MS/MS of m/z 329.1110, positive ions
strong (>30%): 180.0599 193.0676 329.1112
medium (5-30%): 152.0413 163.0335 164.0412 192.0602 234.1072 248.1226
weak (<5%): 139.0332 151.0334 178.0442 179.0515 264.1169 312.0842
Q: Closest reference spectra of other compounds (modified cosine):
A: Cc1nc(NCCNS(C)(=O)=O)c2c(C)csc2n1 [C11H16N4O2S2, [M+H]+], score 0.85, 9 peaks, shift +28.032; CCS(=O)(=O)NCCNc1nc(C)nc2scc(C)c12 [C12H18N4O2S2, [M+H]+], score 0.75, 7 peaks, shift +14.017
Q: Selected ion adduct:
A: [M+H]+
Q: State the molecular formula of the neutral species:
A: C13H20N4O2S2
Q: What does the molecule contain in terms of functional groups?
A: sulfonamide, thiophene, pyrimidine
Q: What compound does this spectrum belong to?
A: 3-({2,5-dimethylthieno[2,3-d]pyrimidin-4-yl}amino)-2,2-dimethylpropane-1-sulfonamide
Q: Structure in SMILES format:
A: Cc1nc(NCC(C)(C)CS(N)(=O)=O)c2c(C)csc2n1
Q: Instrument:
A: Bruker timsTOF Pro 2
Q: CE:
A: 40 eV
Q: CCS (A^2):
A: 171.7
